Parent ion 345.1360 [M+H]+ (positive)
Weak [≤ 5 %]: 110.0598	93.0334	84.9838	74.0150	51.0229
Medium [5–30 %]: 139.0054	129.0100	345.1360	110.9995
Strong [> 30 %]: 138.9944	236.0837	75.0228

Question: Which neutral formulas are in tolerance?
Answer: C10H17FN10OS (-1.3 ppm), C19H21ClN2O2 (-1.3 ppm), C12H20F4N4OS (-2.0 ppm), C9H21FN6O5S (+2.6 ppm), C12H17F5N4O2 (+4.5 ppm); 34 CHNOPSFCl formulas within 5 ppm
Question: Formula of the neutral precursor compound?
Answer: C19H21ClN2O2
Question: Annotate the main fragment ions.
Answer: 236.0837 C13H15ClNO+, 138.9944 C7H4ClO+, 110.9995 C6H4Cl+, 110.0598 C6H8NO+, 75.0228 C6H3+
Question: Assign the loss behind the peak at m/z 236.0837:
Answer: C6H7NO
Question: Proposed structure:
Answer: Cc1cccnc1OCC1CCN(C(=O)c2ccccc2Cl)CC1
Question: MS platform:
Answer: Orbitrap ID-X, MSn scans merged into one pseudo-MS2
Question: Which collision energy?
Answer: NCE 15/20/40/60 merged
